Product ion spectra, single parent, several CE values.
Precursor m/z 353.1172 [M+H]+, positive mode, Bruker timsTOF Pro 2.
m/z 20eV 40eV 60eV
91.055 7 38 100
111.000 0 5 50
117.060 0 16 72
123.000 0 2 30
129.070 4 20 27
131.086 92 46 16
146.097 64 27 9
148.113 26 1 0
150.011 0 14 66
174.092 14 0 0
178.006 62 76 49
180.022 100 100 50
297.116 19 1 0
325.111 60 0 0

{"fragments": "174.092 C11H12NO+, 148.113 C10H14N+, 146.097 C10H12N+, 131.086 C10H11+, 129.070 C10H9+, 111.000 C6H4Cl+, 91.055 C7H7+", "formula": "C19H17ClN4O", "smiles": "C1C(c2ccccc2)CCN1C(=O)c1cn(-c2cccc(Cl)c2)nn1", "name": "1-(3-chlorophenyl)-4-(3-phenylpyrrolidine-1-carbonyl)-1H-1,2,3-triazole"}
